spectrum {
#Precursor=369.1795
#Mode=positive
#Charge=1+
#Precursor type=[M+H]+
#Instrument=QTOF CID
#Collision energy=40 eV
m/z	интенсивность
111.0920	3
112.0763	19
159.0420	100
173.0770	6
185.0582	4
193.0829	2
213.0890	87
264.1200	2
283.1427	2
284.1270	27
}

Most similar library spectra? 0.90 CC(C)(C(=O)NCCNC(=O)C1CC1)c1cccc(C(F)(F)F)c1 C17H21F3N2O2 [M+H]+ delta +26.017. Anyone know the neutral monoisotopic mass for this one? 368.1712. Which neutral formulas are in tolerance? C22H25FN2S (-0.1 ppm), C14H29N2O7P (+2.7 ppm), C19H23F3N2O2 (+2.9 ppm), C13H25FN4O7 (+4.1 ppm); 67 CHNOPSFCl formulas within 10 ppm. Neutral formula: C19H23F3N2O2. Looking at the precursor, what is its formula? C19H24F3N2O2+. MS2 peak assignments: 284.1270 C15H17F3NO+; 213.0890 C12H12F3+; 159.0420 C8H6F3+. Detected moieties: amide; benzene ring; trifluoromethyl. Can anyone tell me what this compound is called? N-[2-(cyclopropylformamido)ethyl]-1-[3-(trifluoromethyl)phenyl]cyclopentane-1-carboxamide. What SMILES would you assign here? O=C(NCCNC(=O)C1(c2cccc(C(F)(F)F)c2)CCCC1)C1CC1.
